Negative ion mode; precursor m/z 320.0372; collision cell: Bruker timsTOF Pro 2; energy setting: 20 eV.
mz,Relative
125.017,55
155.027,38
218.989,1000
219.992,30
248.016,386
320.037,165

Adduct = [M-H]-
Neutral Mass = 321.0438
Formula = C12H16ClNO5S
Fragments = 248.016 C9H11ClNO3S-; 218.989 C8H8ClO3S-; 125.017 C7H6Cl-
Smiles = COc1cc(C)c(S(=O)(=O)N(C)C(C)C(=O)O)cc1Cl
Name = 2-(N-methyl-5-chloro-4-methoxy-2-methylbenzenesulfonamido)propanoic acid
